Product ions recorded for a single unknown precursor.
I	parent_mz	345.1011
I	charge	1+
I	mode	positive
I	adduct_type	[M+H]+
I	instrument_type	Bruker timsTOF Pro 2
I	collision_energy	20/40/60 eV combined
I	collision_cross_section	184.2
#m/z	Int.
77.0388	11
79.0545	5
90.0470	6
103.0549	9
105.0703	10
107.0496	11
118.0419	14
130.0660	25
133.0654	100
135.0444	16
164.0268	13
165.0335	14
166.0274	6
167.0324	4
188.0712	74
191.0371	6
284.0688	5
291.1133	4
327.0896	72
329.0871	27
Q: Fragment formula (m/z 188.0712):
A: C11H10NO2+
Q: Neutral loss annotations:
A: H2O (water) to 327.0896
Q: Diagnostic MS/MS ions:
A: 77.0388 = phenyl
Q: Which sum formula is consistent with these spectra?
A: C18H17ClN2O3
Q: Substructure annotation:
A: alcohol, methoxy, aniline nitrogen, benzene ring, aryl chloride
Q: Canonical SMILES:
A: COc1cccc(-c2cnc(CNc3cc(CO)ccc3Cl)o2)c1
Q: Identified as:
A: [4-chloro-3-({[5-(3-methoxyphenyl)-1,3-oxazol-2-yl]methyl}amino)phenyl]methanol
